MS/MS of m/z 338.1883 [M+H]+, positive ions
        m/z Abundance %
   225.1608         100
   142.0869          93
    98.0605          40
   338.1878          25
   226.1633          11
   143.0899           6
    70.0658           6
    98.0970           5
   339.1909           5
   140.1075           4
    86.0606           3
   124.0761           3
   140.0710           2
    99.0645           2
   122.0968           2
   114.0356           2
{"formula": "C17H24FN3O3", "precursor_ion": "C17H25FN3O3+", "fragments": "142.0869 C7H12NO2+, 140.1075 C8H14NO+, 98.0970 C6H12N+, 98.0605 C5H8NO+, 70.0658 C4H8N+", "name": "1-(3-{4-[(3-fluoropyridin-2-yl)oxy]piperidin-1-yl}-2-hydroxypropyl)pyrrolidin-2-one", "smiles": "O=C1CCCN1CC(O)CN1CCC(Oc2ncccc2F)CC1", "instrument": "Bruker timsTOF Pro 2", "collision_energy": "20/40/60 eV combined", "ccs": "180.8"}
